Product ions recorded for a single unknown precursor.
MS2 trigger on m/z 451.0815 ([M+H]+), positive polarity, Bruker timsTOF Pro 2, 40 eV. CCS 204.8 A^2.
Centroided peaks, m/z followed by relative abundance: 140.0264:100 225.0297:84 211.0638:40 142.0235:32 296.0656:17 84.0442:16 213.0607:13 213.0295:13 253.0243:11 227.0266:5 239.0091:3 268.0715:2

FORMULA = C20H17ClF2N4O2S
SMILES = CN(CC(=O)Nc1nc(-c2ccc(F)c(F)c2)cs1)CC(=O)Nc1ccccc1Cl
